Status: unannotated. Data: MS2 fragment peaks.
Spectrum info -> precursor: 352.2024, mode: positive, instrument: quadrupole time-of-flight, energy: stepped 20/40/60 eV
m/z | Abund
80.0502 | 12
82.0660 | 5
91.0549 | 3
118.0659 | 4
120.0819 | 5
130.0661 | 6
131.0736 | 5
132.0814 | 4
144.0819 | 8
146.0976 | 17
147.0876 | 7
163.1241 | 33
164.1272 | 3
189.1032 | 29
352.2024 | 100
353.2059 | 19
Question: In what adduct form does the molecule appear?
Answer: [M+H]+
Question: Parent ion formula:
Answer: C21H26N3O2+
Question: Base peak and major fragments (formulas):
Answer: 189.1032 C11H13N2O+; 163.1241 C10H15N2+; 146.0976 C10H12N+
Question: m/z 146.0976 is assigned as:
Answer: C10H12N+
Question: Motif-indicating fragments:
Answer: 91.0549 = benzyl/tropylium
Question: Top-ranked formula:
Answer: C21H25N3O2
Question: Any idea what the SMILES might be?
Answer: C1CC(c2ccncc2)CCN1C(=O)NCC1CCOc2ccccc21
